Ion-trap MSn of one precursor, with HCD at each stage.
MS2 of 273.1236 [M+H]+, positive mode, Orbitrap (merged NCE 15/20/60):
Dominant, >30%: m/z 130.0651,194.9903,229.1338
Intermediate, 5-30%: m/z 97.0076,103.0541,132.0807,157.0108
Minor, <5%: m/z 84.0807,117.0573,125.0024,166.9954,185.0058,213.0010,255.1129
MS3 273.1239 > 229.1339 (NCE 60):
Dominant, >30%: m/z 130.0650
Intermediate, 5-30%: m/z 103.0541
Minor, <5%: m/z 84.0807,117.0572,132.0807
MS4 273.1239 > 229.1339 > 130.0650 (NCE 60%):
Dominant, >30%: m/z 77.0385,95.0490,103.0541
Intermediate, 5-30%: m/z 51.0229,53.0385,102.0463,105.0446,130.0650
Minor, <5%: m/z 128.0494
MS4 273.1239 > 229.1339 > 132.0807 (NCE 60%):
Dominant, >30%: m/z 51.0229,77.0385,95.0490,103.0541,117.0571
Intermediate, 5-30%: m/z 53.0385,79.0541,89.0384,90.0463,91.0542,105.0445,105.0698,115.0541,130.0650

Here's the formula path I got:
C15H17N2O3+ -(CO2)-> C14H17N2O+ -(C5H9NO)-> C9H8N+
C15H17N2O3+ -(CO2)-> C14H17N2O+ -(C5H7NO)-> C9H10N+
1. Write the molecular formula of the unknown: C15H16N2O3
2. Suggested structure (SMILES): c1(C(=O)O)cn(CC(=O)N2CCCC2)c2ccccc12
